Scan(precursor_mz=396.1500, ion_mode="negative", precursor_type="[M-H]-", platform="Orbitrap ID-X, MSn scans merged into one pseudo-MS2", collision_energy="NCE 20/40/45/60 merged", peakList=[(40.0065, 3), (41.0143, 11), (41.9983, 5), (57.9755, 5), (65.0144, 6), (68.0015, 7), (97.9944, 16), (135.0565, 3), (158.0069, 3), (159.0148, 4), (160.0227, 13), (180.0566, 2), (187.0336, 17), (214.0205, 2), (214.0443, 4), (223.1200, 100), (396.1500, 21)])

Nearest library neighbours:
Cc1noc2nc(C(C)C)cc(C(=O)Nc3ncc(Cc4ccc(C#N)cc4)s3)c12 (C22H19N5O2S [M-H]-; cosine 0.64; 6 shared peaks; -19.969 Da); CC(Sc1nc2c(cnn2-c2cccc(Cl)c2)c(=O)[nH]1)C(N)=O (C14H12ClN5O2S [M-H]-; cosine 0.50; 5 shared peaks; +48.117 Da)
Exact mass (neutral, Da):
397.1572
Candidate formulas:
C20H23N5O2S (+0.1 ppm), C9H23ClF3N9O3 (+2.1 ppm), C18H28N3O3PS (-4.1 ppm), C12H27F3N3O6P (-4.2 ppm); 53 CHNOPSFCl formulas within 5 ppm
Composition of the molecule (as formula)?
C20H23N5O2S
Which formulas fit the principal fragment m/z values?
214.0443 C11H8N3S-; 187.0336 C10H7N2S-; 97.9944 C3H2N2S-; 68.0015 C2N2O-; 65.0144 C3HN2-; 41.9983 CNO-; 41.0143 CHN2-
Which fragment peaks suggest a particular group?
41.9983 = cyanate
In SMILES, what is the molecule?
CN(C)C(=O)N1CCC(C(=O)Nc2ncc(Cc3ccc(C#N)cc3)s2)CC1
